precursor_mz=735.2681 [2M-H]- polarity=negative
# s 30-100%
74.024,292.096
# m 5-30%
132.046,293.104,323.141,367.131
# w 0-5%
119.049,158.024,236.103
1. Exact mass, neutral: 368.1372
2. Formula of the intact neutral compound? C20H20N2O5
3. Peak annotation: 367.131 C20H19N2O5-, 323.141 C19H19N2O3-, 292.096 C18H14NO3-, 132.046 C8H6NO-, 74.024 C2H4NO2-
4. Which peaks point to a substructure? 74.024 = glycinate
5. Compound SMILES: c1cc(CC(=O)NCC(=O)O)ccc1NC(=O)C1OCCc2ccccc21
6. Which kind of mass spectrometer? Bruker timsTOF Pro 2
7. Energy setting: 60 eV
8. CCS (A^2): 251.4
